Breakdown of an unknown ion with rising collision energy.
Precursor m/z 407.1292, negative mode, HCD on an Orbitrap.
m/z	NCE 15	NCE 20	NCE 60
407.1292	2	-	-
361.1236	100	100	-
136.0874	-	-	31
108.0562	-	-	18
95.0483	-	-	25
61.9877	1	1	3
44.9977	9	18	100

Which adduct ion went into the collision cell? [M+HCOO]-. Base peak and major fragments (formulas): 361.1236 C18H19ClFN4O-, 136.0874 C7H10N3-, 108.0562 C5H6N3-, 95.0483 C4H5N3-. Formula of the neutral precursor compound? C18H20ClFN4O. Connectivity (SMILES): Cc1nnc2n1CC(C(=O)NCC1(c3ccc(F)cc3Cl)CC1)CC2.
